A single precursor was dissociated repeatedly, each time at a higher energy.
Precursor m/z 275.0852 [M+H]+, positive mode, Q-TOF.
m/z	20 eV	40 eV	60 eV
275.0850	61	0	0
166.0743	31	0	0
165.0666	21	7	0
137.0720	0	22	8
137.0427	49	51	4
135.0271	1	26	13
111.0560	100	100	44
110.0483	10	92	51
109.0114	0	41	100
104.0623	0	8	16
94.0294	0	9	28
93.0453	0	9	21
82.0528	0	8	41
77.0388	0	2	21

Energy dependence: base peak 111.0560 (C5H7N2O+) at low CE -> 109.0114 (C6H5S+) at high CE.
Candidate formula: C14H14N2O2S
Report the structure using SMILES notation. CC(Sc1ccccc1)C(=O)Nc1ncccc1O
